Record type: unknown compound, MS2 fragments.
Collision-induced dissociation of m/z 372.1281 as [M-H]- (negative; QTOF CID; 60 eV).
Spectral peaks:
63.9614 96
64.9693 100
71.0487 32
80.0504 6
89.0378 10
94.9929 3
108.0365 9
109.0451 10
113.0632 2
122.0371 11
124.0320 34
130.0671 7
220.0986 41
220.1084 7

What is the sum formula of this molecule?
C17H24FNO5S
2D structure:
c1(C(=O)O)cc(C)cc(S(=O)(=O)N2CCC(OCC(C)C)CC2)c1F
Library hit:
2-fluoro-5-methyl-3-{[4-(2-methylpropoxy)piperidin-1-yl]sulfonyl}benzoic acid
